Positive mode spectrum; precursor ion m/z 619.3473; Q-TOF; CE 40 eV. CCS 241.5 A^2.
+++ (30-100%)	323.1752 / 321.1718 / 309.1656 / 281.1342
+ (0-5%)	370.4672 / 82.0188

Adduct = [2M+Na]+
Formula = C17H22N4O
Smiles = Cn1ncnc1CCNC(=O)C1(Cc2ccccc2)CCC1
